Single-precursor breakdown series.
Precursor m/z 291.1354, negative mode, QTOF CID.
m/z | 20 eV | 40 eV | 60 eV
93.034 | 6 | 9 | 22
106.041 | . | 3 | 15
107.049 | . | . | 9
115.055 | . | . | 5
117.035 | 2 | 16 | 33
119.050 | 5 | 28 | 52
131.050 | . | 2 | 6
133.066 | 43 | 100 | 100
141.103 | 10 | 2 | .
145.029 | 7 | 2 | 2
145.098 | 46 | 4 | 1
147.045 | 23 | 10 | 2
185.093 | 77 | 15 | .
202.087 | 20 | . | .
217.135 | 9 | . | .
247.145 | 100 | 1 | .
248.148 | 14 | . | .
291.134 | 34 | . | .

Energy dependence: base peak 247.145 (C14H19N2O2-) at low CE -> 133.066 (C9H9O-) at high CE.
What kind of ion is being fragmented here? [M-H]-. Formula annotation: C15H20N2O4. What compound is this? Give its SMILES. CN(C)CCN(CC(=O)O)C(=O)C1Cc2ccccc2O1.
